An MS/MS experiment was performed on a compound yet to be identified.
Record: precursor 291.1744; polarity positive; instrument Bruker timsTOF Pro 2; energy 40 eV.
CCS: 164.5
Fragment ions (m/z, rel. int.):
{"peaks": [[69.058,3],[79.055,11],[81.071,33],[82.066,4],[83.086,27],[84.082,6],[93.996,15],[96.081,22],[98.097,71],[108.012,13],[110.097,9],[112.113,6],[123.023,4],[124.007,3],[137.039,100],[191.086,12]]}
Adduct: [M+H]+
Neutral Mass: 290.1664
Precursor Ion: C13H27N2O3S+
Fragments: 98.097 C6H12N+; 96.081 C6H10N+; 93.996 CH4NO2S+; 83.086 C6H11+; 81.071 C6H9+
Formula: C13H26N2O3S
Rdbe: 2
Groups: alcohol, sulfonamide
Smiles: CN(C1CCCCC1)S(=O)(=O)N1CCCC(O)CC1
Name: N-cyclohexyl-4-hydroxy-N-methylazepane-1-sulfonamide
